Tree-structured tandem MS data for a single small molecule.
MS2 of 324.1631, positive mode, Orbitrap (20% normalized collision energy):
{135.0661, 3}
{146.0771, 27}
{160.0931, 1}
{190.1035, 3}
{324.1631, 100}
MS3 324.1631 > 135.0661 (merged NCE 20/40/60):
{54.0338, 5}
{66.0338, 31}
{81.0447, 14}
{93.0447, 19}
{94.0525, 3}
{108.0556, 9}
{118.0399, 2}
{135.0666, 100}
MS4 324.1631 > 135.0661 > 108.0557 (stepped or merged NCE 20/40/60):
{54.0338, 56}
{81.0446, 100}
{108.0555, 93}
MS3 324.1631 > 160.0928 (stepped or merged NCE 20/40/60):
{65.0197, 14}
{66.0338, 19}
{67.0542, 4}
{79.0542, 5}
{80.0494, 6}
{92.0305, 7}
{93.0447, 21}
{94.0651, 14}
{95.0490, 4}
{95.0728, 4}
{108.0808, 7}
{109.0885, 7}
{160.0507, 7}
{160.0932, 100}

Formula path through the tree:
C15H20F2N5O+ -(C9H13F2NO)-> C6H7N4+ -(CHN)-> C5H6N3+
C15H20F2N5O+ -(C7H8N4O)-> C8H12F2N+
1. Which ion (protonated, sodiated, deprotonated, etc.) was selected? [M+H]+
2. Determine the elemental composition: C15H19F2N5O
3. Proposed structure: Cc1cncnc1-c1noc(CC2CCN(CC(F)F)CC2)n1
